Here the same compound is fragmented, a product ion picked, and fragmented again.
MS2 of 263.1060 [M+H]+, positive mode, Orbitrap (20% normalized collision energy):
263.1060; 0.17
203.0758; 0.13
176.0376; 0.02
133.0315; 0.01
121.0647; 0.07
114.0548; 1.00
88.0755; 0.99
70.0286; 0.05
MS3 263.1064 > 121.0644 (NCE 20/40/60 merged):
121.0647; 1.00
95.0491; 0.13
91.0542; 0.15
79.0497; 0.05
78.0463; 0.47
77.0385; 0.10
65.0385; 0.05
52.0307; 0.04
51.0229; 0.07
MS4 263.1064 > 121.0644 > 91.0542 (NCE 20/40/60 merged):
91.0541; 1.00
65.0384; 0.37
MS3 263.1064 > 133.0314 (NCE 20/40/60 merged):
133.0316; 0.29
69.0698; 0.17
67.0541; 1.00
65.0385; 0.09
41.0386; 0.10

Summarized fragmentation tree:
C10H19N2O4S+ -(C5H10N2O2)-> C5H9O2S+
Q: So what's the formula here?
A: C10H18N2O4S
Q: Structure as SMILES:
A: O=C(NC1CCCS(=O)(=O)C1)N1CCOCC1
